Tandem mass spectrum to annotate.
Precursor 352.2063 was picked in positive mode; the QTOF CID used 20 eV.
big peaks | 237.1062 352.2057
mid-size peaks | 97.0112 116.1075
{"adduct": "[M+H]+", "neutral_mass": "351.1980", "precursor_ion": "C18H30N3O2S+", "fragments": "237.1062 C12H17N2OS+; 116.1075 C6H14NO+; 97.0112 C5H5S+", "formula": "C18H29N3O2S", "rdbe": "6", "groups": "methoxy, tertiary amine, urea, piperidine, thiophene", "smiles": "COC1CCCN(C(=O)NCC2CCN(Cc3cccs3)CC2)C1", "name": "3-methoxy-N-({1-[(thiophen-2-yl)methyl]piperidin-4-yl}methyl)piperidine-1-carboxamide"}
